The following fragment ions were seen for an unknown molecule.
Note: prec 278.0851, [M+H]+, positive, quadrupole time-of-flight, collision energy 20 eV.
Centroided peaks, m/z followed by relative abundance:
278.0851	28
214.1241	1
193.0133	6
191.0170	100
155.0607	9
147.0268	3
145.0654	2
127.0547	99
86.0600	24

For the [M+H]+ case the neutral comes to 278.0851 - 1.0073 = 277.0778 Da.
formula_candidates=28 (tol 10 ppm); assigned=C14H15NO3S; error=+2.0 ppm; rdbe=8
Which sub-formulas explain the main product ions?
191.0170 C10H7O2S+, loss of morpholine (C4H9NO)
127.0547 C10H7+, loss of C4H9NO3S
86.0600 C4H8NO+, loss of C10H8O2S
Substructure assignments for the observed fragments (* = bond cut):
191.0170 *S(=O)(=O)c1ccc2ccccc2c1
127.0547 *c1ccc2ccccc2c1
86.0600 *N1CCOCC1
The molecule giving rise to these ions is O=S(=O)(c1ccc2ccccc2c1)N1CCOCC1 (C14H15NO3S).
